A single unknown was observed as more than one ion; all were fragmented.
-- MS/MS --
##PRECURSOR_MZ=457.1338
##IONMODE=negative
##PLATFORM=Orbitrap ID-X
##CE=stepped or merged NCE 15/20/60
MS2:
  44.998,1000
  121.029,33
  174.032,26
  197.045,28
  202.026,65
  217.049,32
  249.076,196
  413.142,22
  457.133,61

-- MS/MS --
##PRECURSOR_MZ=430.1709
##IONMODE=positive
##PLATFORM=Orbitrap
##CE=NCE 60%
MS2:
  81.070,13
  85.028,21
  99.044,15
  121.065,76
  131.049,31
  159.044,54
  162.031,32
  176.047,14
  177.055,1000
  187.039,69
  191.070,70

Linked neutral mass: 412.1356 from 457.1338 as [M+HCOO]-; 412.1371 from 430.1709 as [M+NH4]+
1. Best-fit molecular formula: C19H24O10
2. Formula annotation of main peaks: from the [M+NH4]+ precursor, 191.070 C11H11O3+; 187.039 C11H7O3+; 177.055 C10H9O3+; 159.044 C10H7O2+; 121.065 C8H9O+
3. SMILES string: COC(=O)CCc1cc2ccoc2c(OC)c1OC1OC(CO)C(O)C(O)C1O
4. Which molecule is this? Cnidioside B methyl ester
